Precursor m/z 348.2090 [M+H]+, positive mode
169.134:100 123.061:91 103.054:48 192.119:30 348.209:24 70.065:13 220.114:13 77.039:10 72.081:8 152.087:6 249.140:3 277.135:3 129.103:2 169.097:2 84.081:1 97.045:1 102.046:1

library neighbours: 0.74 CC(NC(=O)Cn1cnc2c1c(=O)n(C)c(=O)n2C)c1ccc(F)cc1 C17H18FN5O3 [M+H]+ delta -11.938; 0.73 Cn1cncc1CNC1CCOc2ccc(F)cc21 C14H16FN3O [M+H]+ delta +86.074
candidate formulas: C21H30ClNO (+0.4 ppm), C19H26FN3O2 (+2.4 ppm), C14H26F5N3O (+6.1 ppm); 28 CHNOPSFCl formulas within 10 ppm
formula: C19H26FN3O2
fragments: 220.114 C13H15FNO+, 192.119 C12H15FN+, 123.061 C8H8F+, 103.054 C8H7+, 70.065 C4H8N+
smiles: O=C(CN(CCc1ccc(F)cc1)C1CC1)NCC(=O)N1CCCC1
instrument: Bruker timsTOF Pro 2
collision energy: 20/40/60 eV combined
ccs: 187.0
